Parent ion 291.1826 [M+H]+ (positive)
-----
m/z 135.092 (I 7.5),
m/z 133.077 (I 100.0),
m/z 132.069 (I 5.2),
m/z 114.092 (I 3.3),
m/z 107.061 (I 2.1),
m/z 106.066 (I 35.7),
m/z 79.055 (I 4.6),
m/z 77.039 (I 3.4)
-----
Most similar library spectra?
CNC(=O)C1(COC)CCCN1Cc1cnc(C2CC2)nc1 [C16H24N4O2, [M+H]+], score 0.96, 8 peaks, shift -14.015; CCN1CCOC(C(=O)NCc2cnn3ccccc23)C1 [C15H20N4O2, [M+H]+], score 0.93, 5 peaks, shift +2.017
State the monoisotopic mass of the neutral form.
290.1743
Formula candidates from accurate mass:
C15H22N4O2 (+3.6 ppm), C15H30OS2 (+5.2 ppm), C8H19FN10O (+8.9 ppm); 13 CHNOPSFCl formulas within 10 ppm
Top-ranked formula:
C15H22N4O2
Which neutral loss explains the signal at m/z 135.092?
C7H12N2O2
Structure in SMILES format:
COCC1(C(N)=O)CCCN1Cc1cnc(C2CC2)nc1
Instrument:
Bruker timsTOF Pro 2
Which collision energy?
40 eV
Collision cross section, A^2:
173.0
